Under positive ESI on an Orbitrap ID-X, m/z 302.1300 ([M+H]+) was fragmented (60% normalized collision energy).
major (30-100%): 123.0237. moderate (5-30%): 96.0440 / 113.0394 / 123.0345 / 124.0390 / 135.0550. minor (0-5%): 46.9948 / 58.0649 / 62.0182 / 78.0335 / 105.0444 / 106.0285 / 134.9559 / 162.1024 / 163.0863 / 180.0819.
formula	C16H16FN3O2
smiles	O=C(NCCCNC(=O)c1ccccn1)c1ccc(F)cc1
